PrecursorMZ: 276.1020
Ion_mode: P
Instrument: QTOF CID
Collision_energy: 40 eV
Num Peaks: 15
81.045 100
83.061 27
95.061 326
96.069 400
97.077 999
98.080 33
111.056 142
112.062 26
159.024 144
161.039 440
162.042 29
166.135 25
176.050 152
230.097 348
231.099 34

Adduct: [M+H]+
Neutral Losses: CH2O2 (formic acid (or H2O + CO)) to 230.097
Formula: C10H17N3O4S
Groups: carboxylic acid, sulfonamide, pyrazole
Smiles: Cc1cnn(C)c1S(=O)(=O)NC(C(=O)O)C(C)C
Name: 2-(1,4-dimethyl-1H-pyrazole-5-sulfonamido)-3-methylbutanoic acid
